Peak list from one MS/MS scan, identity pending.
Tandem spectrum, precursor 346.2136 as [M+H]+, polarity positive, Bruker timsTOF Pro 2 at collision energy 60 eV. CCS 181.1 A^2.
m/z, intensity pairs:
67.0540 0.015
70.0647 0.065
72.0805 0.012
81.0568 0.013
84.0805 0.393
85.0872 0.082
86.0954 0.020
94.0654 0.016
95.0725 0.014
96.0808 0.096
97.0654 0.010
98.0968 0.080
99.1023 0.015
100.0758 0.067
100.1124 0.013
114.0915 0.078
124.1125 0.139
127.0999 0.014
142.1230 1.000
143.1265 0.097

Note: [M+H]+ assumed; M = 346.2136 - 1.0073 = 345.2063 Da.
Neutral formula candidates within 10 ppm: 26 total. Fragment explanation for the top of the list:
C16H28FN3O4 -0.2 ppm, 86%
C19H27N3O3 +3.1 ppm, 86%
C14H25F2N7O -7.4 ppm, 88%
C12H24FN9O2 +7.6 ppm, 88%
C24H27NO -8.5 ppm, 86%
Both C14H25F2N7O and C19H27N3O3 rationalize the MS/MS pattern to the same extent, and the correct formula is C19H27N3O3 (+3.1 ppm, RDBE 8).
Can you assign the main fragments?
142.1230 C8H16NO+, loss of C11H12N2O2
124.1125 C8H14N+, loss of C11H14N2O3
98.0968 C6H12N+, loss of C13H16N2O3
96.0808 C6H10N+, loss of C13H18N2O3
84.0805 C5H10N+, loss of C14H18N2O3
Everything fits CC1CN(C(C)C(=O)Nc2ccccc2N2CCCC2=O)CC(C)O1, a C19H27N3O3 molecule.
